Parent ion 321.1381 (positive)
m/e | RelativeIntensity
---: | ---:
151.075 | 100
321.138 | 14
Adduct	[M+H]+
Neutral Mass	320.1307
Formula	C15H20N4O2S
Name	1-[(2,5-dimethoxyphenyl)methyl]-4-(1,3,4-thiadiazol-2-yl)piperazine
Smiles	COc1ccc(OC)c(CN2CCN(c3nncs3)CC2)c1
Instrument	Orbitrap ID-X
Collision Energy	NCE 20%
